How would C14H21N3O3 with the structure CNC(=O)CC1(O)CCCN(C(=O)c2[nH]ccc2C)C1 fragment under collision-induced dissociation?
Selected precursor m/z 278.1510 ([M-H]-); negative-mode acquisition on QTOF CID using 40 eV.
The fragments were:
# ProductMz;rel. int.;assignment
72.0446;5;C3H6NO-
80.0507;48;C5H6N-
107.0382;3;C6H5NO-
108.0450;15;C6H6NO-
122.0607;8;C7H8NO-
123.0549;5;C6H7N2O-
124.0386;3;C6H6NO2-
135.0568;7;C7H7N2O-
149.0715;3;C8H9N2O-
187.0878;5;C11H11N2O-
203.1192;7;C12H15N2O-
205.0985;100;C11H13N2O2-
Collision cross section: 165.2
